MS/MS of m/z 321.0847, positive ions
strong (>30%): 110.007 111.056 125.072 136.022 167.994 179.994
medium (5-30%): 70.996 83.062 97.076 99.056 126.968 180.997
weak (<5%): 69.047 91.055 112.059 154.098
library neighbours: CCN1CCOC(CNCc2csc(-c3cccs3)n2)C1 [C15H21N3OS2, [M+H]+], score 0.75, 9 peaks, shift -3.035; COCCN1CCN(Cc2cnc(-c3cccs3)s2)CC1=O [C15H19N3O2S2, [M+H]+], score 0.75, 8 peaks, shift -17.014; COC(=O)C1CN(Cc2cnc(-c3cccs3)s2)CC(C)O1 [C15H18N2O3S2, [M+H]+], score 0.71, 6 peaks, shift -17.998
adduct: [M+H]+
formula: C14H16N4OS2
fragments: 179.994 C8H6NS2+, 167.994 C7H6NS2+, 136.022 C7H6NS+, 125.072 C6H9N2O+, 111.056 C5H7N2O+, 110.007 C5H4NS+, 99.056 C4H7N2O+, 83.062 C4H7N2+
smiles: O=C1NCC2CN(Cc3cnc(-c4cccs4)s3)CCN12
instrument: Bruker timsTOF Pro 2
collision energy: 60 eV
ccs: 240.6
